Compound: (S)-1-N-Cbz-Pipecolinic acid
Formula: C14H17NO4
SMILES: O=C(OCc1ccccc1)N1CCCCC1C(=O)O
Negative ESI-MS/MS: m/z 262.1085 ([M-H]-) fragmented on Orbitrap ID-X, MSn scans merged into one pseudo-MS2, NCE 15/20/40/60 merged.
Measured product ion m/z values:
BIG PEAKS (>30%): 154.0504 [C7H8NO3-] | MID-SIZE PEAKS (5-30%): 82.0662 [C5H8N-], 110.0611 [C6H8NO-], 126.0560 [C6H8NO2-], 262.1072 [C14H16NO4-] | SMALL PEAKS (<5%): 41.9983 [CNO-], 52.0191 [C3H2N-], 111.0452 [C6H7O2-]
